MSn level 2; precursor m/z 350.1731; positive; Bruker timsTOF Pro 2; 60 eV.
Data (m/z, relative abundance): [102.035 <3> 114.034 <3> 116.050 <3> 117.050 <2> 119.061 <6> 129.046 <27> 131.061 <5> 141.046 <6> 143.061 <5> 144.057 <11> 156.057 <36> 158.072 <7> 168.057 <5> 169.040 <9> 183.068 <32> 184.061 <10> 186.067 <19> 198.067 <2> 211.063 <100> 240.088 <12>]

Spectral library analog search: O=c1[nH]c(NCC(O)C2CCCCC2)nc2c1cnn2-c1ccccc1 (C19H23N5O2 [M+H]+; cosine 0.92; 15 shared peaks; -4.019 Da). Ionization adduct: [M+H]+. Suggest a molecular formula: C18H19N7O. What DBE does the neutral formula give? 13. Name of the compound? 6-{[3-(1H-imidazol-1-yl)-2-methylpropyl]amino}-1-phenyl-1H,4H,5H-pyrazolo[3,4-d]pyrimidin-4-one. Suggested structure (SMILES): c1(NCC(C)Cn2ccnc2)nc2c(cnn2-c2ccccc2)c(=O)[nH]1.
